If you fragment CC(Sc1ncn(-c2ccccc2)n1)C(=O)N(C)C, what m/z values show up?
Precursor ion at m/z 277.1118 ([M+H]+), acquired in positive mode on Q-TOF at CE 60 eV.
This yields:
# mass/charge,rel_int
77.039,1000
119.061,993
72.082,835
178.045,800
109.011,666
146.071,663
104.050,426
176.029,369
92.050,354
118.053,298
136.022,238
93.058,229
204.061,224
72.045,187
91.055,158
70.066,142
177.047,73
102.049,70
132.068,65
74.006,62
